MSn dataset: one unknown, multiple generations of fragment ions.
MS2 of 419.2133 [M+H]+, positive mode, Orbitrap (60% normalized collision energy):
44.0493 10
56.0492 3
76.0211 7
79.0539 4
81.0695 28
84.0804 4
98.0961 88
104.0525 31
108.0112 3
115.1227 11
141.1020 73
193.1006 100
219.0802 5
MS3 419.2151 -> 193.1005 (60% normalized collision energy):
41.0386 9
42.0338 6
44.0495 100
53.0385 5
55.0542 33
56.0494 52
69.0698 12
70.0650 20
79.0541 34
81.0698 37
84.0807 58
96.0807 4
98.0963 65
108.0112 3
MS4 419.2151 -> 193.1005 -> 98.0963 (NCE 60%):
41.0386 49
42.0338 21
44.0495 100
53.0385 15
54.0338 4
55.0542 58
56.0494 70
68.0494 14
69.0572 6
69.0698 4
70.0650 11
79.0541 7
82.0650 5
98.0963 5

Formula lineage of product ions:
C18H35N4O3S2+ -(C11H18N2OS)-> C7H17N2O2S+ -(CH5NO2S)-> C6H12N+
Q: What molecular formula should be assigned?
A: C18H34N4O3S2
Q: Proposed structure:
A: S1CCN(C2(CNC(=O)N3CCCCC3CNS(C)(=O)=O)CCCC2)CC1
